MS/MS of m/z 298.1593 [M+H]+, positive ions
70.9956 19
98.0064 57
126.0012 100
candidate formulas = C14H23N3O2S (+3.1 ppm), C13H25ClFNO3 (+4.5 ppm), C15H24NO3P (+8.9 ppm); 21 CHNOPSFCl formulas within 10 ppm
formula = C14H23N3O2S
fragments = 126.0012 C5H4NOS+; 98.0064 C4H4NS+
smiles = Cc1ncsc1C(=O)NCC1CN(CC(C)C)CCO1
instrument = Bruker timsTOF Pro 2
collision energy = 60 eV
ccs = 174.6
